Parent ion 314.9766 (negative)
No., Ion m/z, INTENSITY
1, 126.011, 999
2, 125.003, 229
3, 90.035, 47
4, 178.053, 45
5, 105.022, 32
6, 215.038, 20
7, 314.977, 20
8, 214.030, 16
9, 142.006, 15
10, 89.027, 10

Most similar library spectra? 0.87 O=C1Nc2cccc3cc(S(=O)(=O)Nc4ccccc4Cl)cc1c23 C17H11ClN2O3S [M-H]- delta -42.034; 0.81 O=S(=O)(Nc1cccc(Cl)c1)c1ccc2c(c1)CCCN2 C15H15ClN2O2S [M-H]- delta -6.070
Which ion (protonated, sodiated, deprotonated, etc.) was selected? [M-H]-
Mass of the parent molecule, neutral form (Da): 315.9840
Write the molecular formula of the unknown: C12H10Cl2N2O2S
Precursor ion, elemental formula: C12H9Cl2N2O2S-
Major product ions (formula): 126.011 C6H5ClN-; 90.035 C6H4N-
What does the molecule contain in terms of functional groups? aniline nitrogen, sulfonamide, benzene ring, aryl chloride
Any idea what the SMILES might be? Nc1cc(S(=O)(=O)Nc2ccccc2Cl)ccc1Cl
MS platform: Orbitrap ID-X
Collision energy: 60% (normalized)
